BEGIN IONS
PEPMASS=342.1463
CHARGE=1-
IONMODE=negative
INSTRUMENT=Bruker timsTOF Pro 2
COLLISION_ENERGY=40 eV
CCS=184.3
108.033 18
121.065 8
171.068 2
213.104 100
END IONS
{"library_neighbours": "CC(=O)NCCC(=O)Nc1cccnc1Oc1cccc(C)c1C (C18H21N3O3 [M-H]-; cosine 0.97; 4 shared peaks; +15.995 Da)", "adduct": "[M-H]-", "neutral_mass": "343.1532", "candidate_formulas": "C10H23ClFN7O3 (+0.2 ppm), C18H21N3O4 (+1.1 ppm), C11H18F5N7 (-2.4 ppm), C18H21F4NO (-6.9 ppm); 51 CHNOPSFCl formulas within 10 ppm", "formula": "C18H21N3O4", "fragments": "213.104 C13H13N2O-, 121.065 C8H9O-, 108.033 C5H4N2O-", "groups": "amide, methoxy, carbamate, benzene ring, pyridine", "smiles": "COC(=O)NCCC(=O)Nc1cccnc1Oc1cccc(C)c1C"}
